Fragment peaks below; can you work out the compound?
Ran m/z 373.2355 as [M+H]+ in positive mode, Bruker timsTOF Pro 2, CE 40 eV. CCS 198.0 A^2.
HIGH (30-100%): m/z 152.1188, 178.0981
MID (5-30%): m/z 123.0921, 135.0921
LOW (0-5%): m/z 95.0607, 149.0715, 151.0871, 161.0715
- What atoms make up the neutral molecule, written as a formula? C19H28N6O2
- Output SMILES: C1CC(c2ncc[nH]2)CN(C(=O)NC(C)c2nc(C3CCCCC3)no2)C1
